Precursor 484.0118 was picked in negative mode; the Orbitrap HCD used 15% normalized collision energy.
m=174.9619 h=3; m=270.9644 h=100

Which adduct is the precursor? [M-H]-. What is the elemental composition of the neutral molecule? C20H20ClNO5S3. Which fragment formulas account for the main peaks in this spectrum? 174.9619 C6H4ClO2S-. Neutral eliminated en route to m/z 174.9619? C14H15NO3S2. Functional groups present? sulfone; sulfonamide; benzene ring; thiophene; aryl chloride. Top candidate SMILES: CCOc1ccc(S(=O)(=O)NCC(c2cccs2)S(=O)(=O)c2ccc(Cl)cc2)cc1.
